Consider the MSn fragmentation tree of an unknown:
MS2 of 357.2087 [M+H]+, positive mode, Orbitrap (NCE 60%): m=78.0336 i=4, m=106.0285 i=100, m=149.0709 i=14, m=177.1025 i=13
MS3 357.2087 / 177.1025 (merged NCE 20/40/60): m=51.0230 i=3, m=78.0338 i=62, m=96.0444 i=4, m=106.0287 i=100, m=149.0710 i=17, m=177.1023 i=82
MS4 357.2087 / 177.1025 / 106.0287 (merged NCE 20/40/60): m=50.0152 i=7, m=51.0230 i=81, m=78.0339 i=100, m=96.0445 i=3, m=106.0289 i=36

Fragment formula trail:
C20H26FN4O+, minus C10H13FN2 gives C10H13N2O+, minus C4H9N gives C6H4NO+
Formula: C20H25FN4O
Class: Organoheterocyclic compounds > Diazinanes > Piperazines
Smiles: CC(CCN1CCN(c2ccc(F)cc2)CC1)NC(=O)c1cccnc1
Name: Niaprazine
